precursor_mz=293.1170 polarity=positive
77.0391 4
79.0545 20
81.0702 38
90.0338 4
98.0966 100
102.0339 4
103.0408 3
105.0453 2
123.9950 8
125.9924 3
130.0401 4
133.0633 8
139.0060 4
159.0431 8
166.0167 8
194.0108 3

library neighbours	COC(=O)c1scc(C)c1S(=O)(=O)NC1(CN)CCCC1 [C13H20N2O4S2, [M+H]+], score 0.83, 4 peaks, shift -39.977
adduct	[M+H]+
neutral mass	292.1091
formula	C14H17ClN4O
groups	amide; primary amine; benzene ring; pyrazole; aryl chloride
name	1-amino-N-(7-chloro-1H-indazol-3-yl)cyclohexane-1-carboxamide
smiles	NC1(C(=O)Nc2n[nH]c3c(Cl)cccc23)CCCCC1
instrument	Bruker timsTOF Pro 2
collision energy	60 eV
ccs	168.6
